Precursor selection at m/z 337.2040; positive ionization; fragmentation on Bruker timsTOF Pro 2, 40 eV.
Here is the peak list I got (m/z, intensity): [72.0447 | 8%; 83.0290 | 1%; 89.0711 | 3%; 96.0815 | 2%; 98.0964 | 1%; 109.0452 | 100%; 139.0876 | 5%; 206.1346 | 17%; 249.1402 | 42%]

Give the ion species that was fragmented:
[M+H]+
Neutral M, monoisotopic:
336.1962
Write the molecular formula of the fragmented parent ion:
C17H26FN4O2+
MS2 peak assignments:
249.1402 C14H18FN2O+; 206.1346 C13H17FN+; 109.0452 C7H6F+; 72.0447 C3H6NO+
m/z 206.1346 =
C13H17FN+
Q: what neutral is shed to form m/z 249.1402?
C3H8N2O
What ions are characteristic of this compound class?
109.0452 = fluorobenzyl
Proposed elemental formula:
C17H25FN4O2
Degree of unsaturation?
7
Which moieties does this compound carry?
amide; tertiary amine; urea; benzene ring; piperidine; aryl fluoride
Identify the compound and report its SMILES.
NC(=O)CCNC(=O)NCC1CCN(Cc2ccccc2F)CC1
